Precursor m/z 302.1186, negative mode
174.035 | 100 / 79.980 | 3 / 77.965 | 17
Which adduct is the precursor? [M-H]-
Candidate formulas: C12H19ClFN5O (-1.1 ppm), C12H21N3O4S (+2.0 ppm), C10H24ClFN3O2P (-6.6 ppm), C11H24Cl2FN3O (-7.2 ppm); 39 CHNOPSFCl formulas within 10 ppm
Assigned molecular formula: C12H21N3O4S
Assign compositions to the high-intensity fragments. 174.035 C5H8N3O2S-; 77.965 NO2S-
Which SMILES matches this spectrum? Cc1cnn(C)c1S(=O)(=O)NC(CC(=O)O)C(C)(C)C
MS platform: Bruker timsTOF Pro 2
CE: 40 eV
Collision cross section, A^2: 171.9
